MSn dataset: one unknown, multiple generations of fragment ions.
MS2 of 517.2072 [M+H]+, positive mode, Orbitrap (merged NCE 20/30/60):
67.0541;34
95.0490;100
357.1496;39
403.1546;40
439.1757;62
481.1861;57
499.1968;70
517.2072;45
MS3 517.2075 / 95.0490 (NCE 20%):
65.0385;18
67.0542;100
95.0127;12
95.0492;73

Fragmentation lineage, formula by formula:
C27H33O10+, minus C21H26O9 gives C6H7O+
What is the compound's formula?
C27H32O10
Which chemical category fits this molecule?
Fatty Acyls / Eicosanoids
Output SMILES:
COC(=O)C(O)C1C2(C)CC3(O)C(C(=O)C2O)C24OC25CC(=O)OC(c2ccoc2)C5(C)CCC4C13C
